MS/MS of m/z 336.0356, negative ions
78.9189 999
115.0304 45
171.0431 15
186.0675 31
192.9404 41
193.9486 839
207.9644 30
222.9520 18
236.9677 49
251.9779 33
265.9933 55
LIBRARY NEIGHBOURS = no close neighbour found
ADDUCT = [M-H]-
FORMULA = C14H16BrN3O2
FRAGMENTS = 265.9933 C10H9BrN3O-; 193.9486 C7H3BrN2-; 78.9189 Br-
DIAGNOSTIC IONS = 78.9189 = bromide
GROUPS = amide, alcohol, benzene ring, imidazole, aryl bromide
SMILES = CN(CC1(O)CCC1)C(=O)c1cc(Br)cc2[nH]cnc12
INSTRUMENT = Bruker timsTOF Pro 2
COLLISION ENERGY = 60 eV
CCS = 165.9
